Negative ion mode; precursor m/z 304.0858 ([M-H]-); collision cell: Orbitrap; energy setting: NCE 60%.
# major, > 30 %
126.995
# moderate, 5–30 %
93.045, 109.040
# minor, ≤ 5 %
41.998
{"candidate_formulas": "C15H16ClN3O2 (-0.1 ppm), C10H13F2N5O4 (-1.6 ppm), C12H20Cl2F3N (+1.9 ppm), C8H16ClN9S (-2.3 ppm), C9H17F2NO8 (+2.8 ppm); 22 CHNOPSFCl formulas within 5 ppm", "formula": "C15H16ClN3O2", "diagnostic_ions": "41.998 = cyanate", "smiles": "Cc1cc(CNC(=O)C(C)Oc2cccc(Cl)c2)ncn1", "name": "2-(3-chlorophenoxy)-N-[(6-methylpyrimidin-4-yl)methyl]propanamide"}
